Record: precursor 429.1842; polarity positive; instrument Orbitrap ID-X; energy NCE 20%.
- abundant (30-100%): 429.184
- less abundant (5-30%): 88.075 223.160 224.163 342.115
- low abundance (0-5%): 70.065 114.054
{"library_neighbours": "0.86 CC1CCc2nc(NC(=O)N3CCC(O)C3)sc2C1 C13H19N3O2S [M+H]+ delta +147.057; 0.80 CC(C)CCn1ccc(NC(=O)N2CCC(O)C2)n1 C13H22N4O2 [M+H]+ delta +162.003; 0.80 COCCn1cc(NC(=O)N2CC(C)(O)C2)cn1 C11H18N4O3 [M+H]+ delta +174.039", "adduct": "[M+H]+", "formula": "C21H22F2N6O2", "fragments": "88.075 C4H10NO+", "smiles": "O=C(Nc1cnn2ccc(N3CCCC3c3cc(F)ccc3F)nc12)N1CCC(O)C1", "name": "Larotrectinib"}
